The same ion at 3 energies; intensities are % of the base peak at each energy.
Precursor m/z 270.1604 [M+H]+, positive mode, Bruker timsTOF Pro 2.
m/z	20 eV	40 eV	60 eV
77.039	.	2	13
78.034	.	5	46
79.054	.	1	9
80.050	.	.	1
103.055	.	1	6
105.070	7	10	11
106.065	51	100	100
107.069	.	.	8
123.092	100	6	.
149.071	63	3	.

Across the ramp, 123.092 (C7H11N2+) is the base peak at the low end and 106.065 (C7H8N+) at the high end.
Fragments: 149.071 C8H9N2O+; 123.092 C7H11N2+; 106.065 C7H8N+; 105.070 C8H9+; 78.034 C5H4N+; 77.039 C6H5+
Formula: C16H19N3O
Smiles: CC(NC(=O)NC(C)c1ccccn1)c1ccccc1
